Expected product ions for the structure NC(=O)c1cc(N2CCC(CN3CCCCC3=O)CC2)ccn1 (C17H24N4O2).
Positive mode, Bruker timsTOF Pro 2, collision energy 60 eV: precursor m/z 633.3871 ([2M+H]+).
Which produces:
s (> 30 %): 317.1979 | m (5–30 %): 189.1010	272.1762 | w (≤ 5 %): 177.1031
Collision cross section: 251.6
